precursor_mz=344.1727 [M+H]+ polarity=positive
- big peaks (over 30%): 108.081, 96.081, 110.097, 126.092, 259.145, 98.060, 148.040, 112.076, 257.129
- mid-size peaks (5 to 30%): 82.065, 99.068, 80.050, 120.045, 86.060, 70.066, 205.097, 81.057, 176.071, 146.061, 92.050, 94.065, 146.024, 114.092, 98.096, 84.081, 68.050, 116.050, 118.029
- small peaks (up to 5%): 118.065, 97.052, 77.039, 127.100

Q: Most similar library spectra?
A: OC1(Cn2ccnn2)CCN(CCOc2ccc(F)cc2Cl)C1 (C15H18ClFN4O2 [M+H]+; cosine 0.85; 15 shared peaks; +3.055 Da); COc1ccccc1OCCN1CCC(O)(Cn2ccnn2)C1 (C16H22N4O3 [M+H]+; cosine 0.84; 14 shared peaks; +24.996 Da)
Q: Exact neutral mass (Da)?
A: 343.1644
Q: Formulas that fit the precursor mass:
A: C17H21N5O3 (+2.9 ppm), C13H27ClFN3O4 (-5.8 ppm), C11H26ClN5O5 (+9.3 ppm); 42 CHNOPSFCl formulas within 10 ppm
Q: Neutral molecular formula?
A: C17H21N5O3
Q: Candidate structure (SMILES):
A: COc1cc(C#N)ccc1OCCN1CCC(O)(Cn2ccnn2)C1
Q: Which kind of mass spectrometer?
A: Bruker timsTOF Pro 2
Q: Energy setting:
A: 40 eV
Q: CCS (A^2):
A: 183.1
